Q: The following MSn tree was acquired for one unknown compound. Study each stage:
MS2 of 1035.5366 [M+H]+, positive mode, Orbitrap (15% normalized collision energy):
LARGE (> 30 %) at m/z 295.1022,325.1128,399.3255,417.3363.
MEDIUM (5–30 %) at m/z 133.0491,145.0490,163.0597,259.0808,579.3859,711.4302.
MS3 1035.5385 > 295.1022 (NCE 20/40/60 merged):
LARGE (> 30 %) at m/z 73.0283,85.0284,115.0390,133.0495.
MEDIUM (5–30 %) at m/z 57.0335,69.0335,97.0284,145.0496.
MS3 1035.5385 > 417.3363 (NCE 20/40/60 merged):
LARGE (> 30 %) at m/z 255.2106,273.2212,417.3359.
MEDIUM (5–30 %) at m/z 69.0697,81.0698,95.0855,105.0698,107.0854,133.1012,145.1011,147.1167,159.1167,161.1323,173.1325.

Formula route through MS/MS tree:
C50H83O22+ -(C23H38O19)-> C27H45O3+
Neutral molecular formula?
C50H82O22
NP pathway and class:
Terpenoids; Steroids; Spirostane steroids
Which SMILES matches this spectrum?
CC1CCC2(OC1)OC1CC3C4CCC5CC(OC6OC(CO)C(OC7OC(COC8OCC(O)C(O)C8O)C(OC8OC(CO)C(O)C(O)C8O)C(O)C7O)C(O)C6O)CCC5(C)C4CCC3(C)C1C2C
What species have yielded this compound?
Asparagus filicinus
